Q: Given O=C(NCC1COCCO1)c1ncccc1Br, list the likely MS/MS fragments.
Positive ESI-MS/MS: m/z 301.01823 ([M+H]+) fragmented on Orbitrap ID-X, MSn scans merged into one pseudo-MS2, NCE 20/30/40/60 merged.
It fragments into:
45.03343/12 "C2H5O+"; 50.01508/6 "C4H2+"; 57.03341/47 "C3H5O+"; 76.01808/18 "C5H2N+"; 77.02590/3 "C5H3N+"; 99.04403/14 "C5H7O2+"; 101.05967/18 "C5H9O2+"; 128.93330/3; 145.03943/4 "C8H5N2O+"; 155.94413/27 "C5H3BrN+"; 173.95483/100; 183.93926/16 "C6H3BrNO+"; 196.97089/4 "C7H6BrN2+"; 200.96581/22 "C6H6BrN2O+"; 201.94973/70; 212.96581/18 "C7H6BrN2O+"; 238.98157/11 "C9H8BrN2O+"; 283.00800/6 "C11H12BrN2O2+"; 301.01838/43 "C11H14BrN2O3+"
